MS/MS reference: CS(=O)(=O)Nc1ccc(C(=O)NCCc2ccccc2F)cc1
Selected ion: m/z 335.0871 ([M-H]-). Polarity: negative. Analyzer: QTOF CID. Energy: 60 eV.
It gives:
WEAK (below 5%): 134.049	146.048 [C8H6N2O-]	153.995
MEDIUM (5-30%): 76.971 [CHO2S-]	90.035 [C6H4N-]	91.043 [C6H5N-]	117.045 [C7H5N2-]	133.040 [C7H5N2O-]	135.056 [C7H7N2O-]	147.056 [C8H7N2O-]	225.034 [C9H9N2O3S-]
STRONG (above 30% of base peak): 92.051 [C6H6N-]	169.020
